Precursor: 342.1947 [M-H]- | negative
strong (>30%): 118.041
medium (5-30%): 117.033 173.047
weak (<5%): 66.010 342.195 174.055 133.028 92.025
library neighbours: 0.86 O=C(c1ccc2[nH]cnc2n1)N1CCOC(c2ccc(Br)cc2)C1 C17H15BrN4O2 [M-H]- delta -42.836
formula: C18H25N5O2
smiles: O=C(NCC1(N2CCCCC2)CCOCC1)c1ccc2[nH]cnc2n1
instrument: Orbitrap ID-X
collision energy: NCE 60%
